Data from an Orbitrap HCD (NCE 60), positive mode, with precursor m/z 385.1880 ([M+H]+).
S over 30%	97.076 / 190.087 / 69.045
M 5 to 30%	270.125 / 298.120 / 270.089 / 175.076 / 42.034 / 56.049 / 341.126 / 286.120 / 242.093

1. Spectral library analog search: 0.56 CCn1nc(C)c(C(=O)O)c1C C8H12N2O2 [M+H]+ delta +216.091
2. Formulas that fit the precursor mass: C17H33FO4S2 (+0.8 ppm), C23H23F3N2 (-1.6 ppm), C20H24N4O4 (+2.5 ppm), C18H26F2N4OS (+3.1 ppm), C20H24F4N2O (-4.6 ppm); 39 CHNOPSFCl formulas within 5 ppm
3. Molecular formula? C20H24N4O4
4. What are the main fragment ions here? 341.126 C17H17N4O4+
5. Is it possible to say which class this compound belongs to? Purines and purine derivatives
6. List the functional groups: methoxy; benzene ring; imidazole; pyrimidine
7. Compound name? Istradefylline
8. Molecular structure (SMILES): c12c(=O)n(CC)c(=O)n(CC)c1nc(C=Cc1ccc(OC)c(OC)c1)n2C
